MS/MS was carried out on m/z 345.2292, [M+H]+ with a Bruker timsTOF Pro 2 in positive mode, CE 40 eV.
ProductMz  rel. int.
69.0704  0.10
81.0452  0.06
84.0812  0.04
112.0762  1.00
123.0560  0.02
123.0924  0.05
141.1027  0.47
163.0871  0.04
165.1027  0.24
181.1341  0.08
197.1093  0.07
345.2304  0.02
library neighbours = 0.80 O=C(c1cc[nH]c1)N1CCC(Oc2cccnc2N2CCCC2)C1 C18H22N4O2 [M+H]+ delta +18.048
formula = C19H28N4O2
fragments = 197.1093 C13H13N2+, 181.1341 C10H17N2O+, 165.1027 C9H13N2O+, 141.1027 C7H13N2O+, 123.0924 C7H11N2+, 112.0762 C6H10NO+, 81.0452 C4H5N2+, 69.0704 C5H9+
smiles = C1CCCN1c1ncccc1OC1CCN(CCC2CCNC2=O)C1
